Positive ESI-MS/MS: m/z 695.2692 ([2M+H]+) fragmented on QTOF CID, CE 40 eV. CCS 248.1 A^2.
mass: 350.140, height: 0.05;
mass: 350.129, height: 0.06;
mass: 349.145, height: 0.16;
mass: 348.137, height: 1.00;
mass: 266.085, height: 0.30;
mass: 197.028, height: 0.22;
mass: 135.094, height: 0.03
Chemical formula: C17H21N3O3S. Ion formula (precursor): C34H43N6O6S2+. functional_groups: amide; sulfone; benzene ring; pyrrolidine; pyrazole. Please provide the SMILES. c1(C(=O)N2CCCC2c2cnn(C)c2)cccc(CS(C)(=O)=O)c1.
